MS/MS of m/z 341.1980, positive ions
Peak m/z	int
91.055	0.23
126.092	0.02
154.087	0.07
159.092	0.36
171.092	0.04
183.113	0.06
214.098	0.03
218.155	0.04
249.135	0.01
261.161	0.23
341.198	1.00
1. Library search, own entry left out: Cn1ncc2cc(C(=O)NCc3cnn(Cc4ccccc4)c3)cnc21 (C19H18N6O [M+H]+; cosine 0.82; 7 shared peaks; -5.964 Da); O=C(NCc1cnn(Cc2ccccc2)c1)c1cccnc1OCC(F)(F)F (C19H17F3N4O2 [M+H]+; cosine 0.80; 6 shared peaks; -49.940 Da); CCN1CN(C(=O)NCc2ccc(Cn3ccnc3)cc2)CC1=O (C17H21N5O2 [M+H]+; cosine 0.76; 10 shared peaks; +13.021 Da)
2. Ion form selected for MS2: [M+H]+
3. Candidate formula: C19H24N4O2
4. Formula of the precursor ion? C19H25N4O2+
5. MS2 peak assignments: 159.092 C10H11N2+, 154.087 C8H12NO2+, 91.055 C7H7+
6. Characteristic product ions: 91.055 = benzyl/tropylium
7. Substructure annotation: urea, benzene ring, pyrazole
8. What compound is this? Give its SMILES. C1COCCC12CN(C(=O)NCc1cnn(Cc3ccccc3)c1)C2
9. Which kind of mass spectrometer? Bruker timsTOF Pro 2
10. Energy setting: 20 eV
11. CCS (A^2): 193.8
